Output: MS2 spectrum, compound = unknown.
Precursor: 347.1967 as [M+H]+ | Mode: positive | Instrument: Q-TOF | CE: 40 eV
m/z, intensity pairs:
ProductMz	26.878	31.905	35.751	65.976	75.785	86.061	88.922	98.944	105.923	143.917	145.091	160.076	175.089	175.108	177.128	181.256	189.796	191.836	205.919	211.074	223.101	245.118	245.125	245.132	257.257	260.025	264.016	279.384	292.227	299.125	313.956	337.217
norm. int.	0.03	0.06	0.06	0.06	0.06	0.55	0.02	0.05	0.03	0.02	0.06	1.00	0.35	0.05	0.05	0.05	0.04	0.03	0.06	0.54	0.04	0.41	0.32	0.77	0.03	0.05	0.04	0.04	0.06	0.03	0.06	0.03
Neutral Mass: 346.1893
Formula: C19H26N2O4
Rdbe: 8
Smiles: CC1CC(=O)NCCN1C(=O)c1ccccc1COC1CCOCC1
